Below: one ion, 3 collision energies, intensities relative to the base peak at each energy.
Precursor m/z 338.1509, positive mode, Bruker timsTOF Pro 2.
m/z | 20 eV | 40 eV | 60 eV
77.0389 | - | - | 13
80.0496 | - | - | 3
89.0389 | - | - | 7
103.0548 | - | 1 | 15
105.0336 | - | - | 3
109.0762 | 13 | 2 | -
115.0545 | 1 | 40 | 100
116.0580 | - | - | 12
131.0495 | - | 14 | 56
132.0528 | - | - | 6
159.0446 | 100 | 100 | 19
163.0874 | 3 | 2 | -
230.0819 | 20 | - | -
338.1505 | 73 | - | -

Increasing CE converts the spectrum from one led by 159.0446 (C10H7O2+) to one led by 115.0545 (C9H7+).
adduct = [M+H]+
fragments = 230.0819 C13H12NO3+; 159.0446 C10H7O2+; 131.0495 C9H7O+; 115.0545 C9H7+; 109.0762 C6H9N2+; 103.0548 C8H7+; 77.0389 C6H5+
formula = C19H19N3O3
smiles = O=C(CCNC(=O)C1=Cc2ccccc2OC1)NCc1ccncc1
